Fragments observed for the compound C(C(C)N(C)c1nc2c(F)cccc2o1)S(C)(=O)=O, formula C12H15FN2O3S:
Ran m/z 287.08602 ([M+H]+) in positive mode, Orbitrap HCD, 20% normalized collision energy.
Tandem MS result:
121.03161 4
167.06139 14
207.09280 2
287.08588 100
